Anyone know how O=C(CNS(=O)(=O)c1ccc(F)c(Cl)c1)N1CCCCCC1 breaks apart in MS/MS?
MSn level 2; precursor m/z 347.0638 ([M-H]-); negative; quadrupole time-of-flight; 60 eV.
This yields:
strong (>30%): 128.992 [C6H3ClF-]
medium (5-30%): 63.962 [O2S-] 192.953 [C6H3ClFO2S-]
weak (<5%): 110.023
